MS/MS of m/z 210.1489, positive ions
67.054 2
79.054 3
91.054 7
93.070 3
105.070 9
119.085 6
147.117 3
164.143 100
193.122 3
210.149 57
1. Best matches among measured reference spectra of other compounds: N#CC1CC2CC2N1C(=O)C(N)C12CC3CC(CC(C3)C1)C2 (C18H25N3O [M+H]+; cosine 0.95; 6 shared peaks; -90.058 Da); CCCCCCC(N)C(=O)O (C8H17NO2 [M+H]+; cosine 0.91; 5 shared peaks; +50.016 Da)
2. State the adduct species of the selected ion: [M+H]+
3. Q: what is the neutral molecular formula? C12H19NO2
4. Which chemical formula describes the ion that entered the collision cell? C12H20NO2+
5. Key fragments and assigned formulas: 164.143 C11H18N+; 147.117 C11H15+; 119.085 C9H11+
6. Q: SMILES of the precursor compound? NC(C(=O)O)C12CC3CC(CC(C3)C1)C2
7. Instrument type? Orbitrap ID-X
8. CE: stepped or merged NCE 20/30/60
